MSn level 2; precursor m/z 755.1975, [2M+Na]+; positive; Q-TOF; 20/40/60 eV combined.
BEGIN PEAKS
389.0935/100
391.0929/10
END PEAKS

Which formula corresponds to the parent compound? C20H18N2O3S.
